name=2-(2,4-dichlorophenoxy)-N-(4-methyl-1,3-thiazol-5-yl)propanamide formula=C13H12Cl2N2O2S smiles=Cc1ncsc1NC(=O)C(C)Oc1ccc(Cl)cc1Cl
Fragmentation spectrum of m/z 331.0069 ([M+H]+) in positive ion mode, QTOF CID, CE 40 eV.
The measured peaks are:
**Dominant [over 30%]** 141.049; 114.025
**Intermediate [5 to 30%]** 170.051; 143.041; 141.012; 127.045; 113.017
**Minor [up to 5%]** 155.028; 137.071; 128.017; 126.038
